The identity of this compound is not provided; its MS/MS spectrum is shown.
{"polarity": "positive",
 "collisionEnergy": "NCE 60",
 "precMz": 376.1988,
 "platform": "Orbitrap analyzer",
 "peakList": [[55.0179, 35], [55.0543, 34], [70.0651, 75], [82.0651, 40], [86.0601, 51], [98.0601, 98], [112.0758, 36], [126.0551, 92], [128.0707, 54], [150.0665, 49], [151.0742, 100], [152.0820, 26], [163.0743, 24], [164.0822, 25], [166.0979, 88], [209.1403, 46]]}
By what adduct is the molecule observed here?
[M+H]+
Which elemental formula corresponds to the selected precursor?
C18H26N5O4+
Major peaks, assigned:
166.0979 C8H12N3O+, 128.0707 C6H10NO2+, 126.0551 C6H8NO2+, 98.0601 C5H8NO+, 70.0651 C4H8N+
The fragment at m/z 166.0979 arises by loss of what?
C10H14N2O3
Suggest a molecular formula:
C18H25N5O4
Calc. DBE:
9
Which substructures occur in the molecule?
amide, lactam, methoxy, pyridine, piperazine
Connectivity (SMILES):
COc1ccc(NC(=O)C2CCNC(=O)C2)c(N2CCN(C(C)=O)CC2)n1
